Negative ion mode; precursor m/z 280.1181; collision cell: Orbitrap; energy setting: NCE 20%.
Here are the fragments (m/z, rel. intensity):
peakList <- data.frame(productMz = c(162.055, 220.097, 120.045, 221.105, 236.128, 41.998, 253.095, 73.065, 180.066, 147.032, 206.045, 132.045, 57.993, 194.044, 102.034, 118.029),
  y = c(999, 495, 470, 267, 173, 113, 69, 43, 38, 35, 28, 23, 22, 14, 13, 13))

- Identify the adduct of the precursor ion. [M-H]-
- Formulas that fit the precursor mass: C8H20N5O4P (+0.3 ppm), C9H20ClN5O3 (-0.3 ppm), C12H21F2NO2S (-2.6 ppm), C14H19NO5 (-3.4 ppm), C10H15F4N5 (-3.5 ppm); 6 CHNOPSFCl formulas within 5 ppm
- Write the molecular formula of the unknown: C14H19NO5
- Which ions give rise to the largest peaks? 236.128 C13H18NO3-; 221.105 C12H15NO3-; 220.097 C12H14NO3-; 162.055 C9H8NO2-; 120.045 C7H6NO-
- Any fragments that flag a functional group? 41.998 = cyanate
- Any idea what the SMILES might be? COc1ccccc1C(NC(=O)OC(C)(C)C)C(=O)O
